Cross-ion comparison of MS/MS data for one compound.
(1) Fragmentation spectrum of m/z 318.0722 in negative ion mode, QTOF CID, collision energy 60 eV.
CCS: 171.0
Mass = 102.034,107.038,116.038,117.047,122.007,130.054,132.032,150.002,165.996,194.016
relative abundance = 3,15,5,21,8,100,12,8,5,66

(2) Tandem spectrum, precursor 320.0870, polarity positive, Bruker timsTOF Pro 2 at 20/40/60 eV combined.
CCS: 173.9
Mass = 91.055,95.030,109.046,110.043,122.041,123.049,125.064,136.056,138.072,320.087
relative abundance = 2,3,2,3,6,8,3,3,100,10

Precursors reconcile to 319.0795 from 318.0722 as [M-H]-; 319.0797 from 320.0870 as [M+H]+.
FORMULA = C15H14FN3O2S
FRAGMENTS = from the [M-H]- precursor, 194.016 C8H6N2O2S-; 150.002 C7H4NOS-; 130.054 C8H6N2-; 122.007 C6H4NS-; 116.038 C7H4N2-
SMILES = CN(CC1=Nc2ccccc2S(=O)(=O)N1)c1ccc(F)cc1
